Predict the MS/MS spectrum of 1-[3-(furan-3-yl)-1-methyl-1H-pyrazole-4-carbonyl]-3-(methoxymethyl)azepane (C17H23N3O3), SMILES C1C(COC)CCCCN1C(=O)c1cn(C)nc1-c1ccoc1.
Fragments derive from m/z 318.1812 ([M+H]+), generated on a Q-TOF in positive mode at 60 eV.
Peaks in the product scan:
[(147.056 100); (175.051 35); (119.061 21); (92.050 9); (106.029 8); (134.024 5); (78.035 5); (118.053 4)]
